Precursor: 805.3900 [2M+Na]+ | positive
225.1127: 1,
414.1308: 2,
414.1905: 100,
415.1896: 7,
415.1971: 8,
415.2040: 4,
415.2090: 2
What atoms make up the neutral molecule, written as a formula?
C22H25N5O2
Which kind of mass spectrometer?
Bruker timsTOF Pro 2
Which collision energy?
stepped 20/40/60 eV
Collision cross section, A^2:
287.2
